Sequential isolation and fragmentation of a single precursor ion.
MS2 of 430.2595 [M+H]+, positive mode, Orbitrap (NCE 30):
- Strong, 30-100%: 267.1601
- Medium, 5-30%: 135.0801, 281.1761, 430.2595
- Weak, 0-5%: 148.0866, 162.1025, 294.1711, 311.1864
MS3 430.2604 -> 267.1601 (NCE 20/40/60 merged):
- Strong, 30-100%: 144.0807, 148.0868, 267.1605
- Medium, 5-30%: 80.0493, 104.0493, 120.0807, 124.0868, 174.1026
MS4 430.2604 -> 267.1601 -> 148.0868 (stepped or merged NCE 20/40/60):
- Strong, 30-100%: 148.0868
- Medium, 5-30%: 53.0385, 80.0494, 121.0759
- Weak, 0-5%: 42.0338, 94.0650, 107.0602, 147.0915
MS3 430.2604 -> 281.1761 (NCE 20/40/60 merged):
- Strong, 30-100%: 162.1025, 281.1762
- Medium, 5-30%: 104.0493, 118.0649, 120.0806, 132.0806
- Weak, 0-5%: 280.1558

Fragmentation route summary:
C26H32N5O+ -(C10H13NO)-> C16H19N4+ -(C8H9N)-> C8H10N3+
C26H32N5O+ -(C9H11NO)-> C17H21N4+
Question: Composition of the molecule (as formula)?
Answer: C26H31N5O
Question: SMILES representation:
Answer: CCOc1cccc(CN2CCc3nc(N4CCN(c5ccccc5)CC4)ncc3C2)c1
Question: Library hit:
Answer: 1-{6-[(3-ETHOXYPHENYL)METHYL]-5H,6H,7H,8H-PYRIDO[4,3-D]PYRIMIDIN-2-YL}-4-PHENYLPIPERAZINE
